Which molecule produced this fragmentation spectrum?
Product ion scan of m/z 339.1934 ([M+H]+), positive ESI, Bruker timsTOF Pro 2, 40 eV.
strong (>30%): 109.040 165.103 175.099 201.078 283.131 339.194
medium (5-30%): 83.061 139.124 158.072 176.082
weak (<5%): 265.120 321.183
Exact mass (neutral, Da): 338.1855. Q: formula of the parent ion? C18H23N6O+. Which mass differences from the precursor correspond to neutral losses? C4H8 (butene) to 283.131. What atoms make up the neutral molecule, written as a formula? C18H22N6O. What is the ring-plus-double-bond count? 11. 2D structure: n1(C)cnnc1-c1cccc(NC(=O)c2cnn(CC(C)C)c2C)c1.
